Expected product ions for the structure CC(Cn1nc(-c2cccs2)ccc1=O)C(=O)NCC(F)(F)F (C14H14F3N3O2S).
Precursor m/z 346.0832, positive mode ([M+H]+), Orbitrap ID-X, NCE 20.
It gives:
Product m/z	Abund	annotation
69.0333	11	C4H5O+
179.0272	8	C8H7N2OS+
247.0533	100	C12H11N2O2S+
346.0826	3	C14H15F3N3O2S+
